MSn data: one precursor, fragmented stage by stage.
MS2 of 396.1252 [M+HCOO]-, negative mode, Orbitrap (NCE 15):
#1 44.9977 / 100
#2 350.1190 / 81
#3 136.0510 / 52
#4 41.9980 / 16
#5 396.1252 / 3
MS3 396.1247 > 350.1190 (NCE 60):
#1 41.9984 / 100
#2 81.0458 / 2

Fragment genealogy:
C17H20ClFN5O3- -(CH2O2)-> C16H18ClFN5O-
Q: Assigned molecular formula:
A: C16H19ClFN5O
Q: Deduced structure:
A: Clc1cc(F)ccc1N1CCN(C(=O)NCc2cc(C)[nH]n2)CC1
